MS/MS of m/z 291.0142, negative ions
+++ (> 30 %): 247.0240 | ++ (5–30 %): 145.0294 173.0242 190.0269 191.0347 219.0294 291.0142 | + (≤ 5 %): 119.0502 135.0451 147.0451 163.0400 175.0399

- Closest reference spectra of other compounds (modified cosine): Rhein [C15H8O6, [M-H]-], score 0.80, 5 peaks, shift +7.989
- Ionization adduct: [M-H]-
- Possible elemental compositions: C14H7ClF2N2O (-0.1 ppm), C8H15Cl2FN2O2S (-0.2 ppm), C13H8O8 (-1.5 ppm), C6H11ClF2N4O3S (+2.2 ppm); 32 CHNOPSFCl formulas within 5 ppm
- Give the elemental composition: C13H8O8
- Give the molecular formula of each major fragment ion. 247.0240 C12H7O6-, 191.0347 C10H7O4-, 173.0242 C10H5O3-
- What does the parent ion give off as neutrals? CO2 (carbon dioxide) to 247.0240
- Assigned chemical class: Phenylpropanoids and polyketides > Isocoumarins and derivatives
- Biosynthetic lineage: Shikimates and Phenylpropanoids > Coumarins
- Identity: (1S)-7,8,9-trihydroxy-3,5-dioxo-1,2-dihydrocyclopenta[c]isochromene-1-carboxylic acid
- Enter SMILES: O=C1CC(C(=O)O)c2c1oc(=O)c1cc(O)c(O)c(O)c21
- Organisms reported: Punica granatum, Phyllanthus niruri, Phyllanthus virgatus, Phyllanthus urinaria and others
- MS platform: Orbitrap ID-X, MSn scans merged into one pseudo-MS2
- Energy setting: merged NCE 20/30/40/60
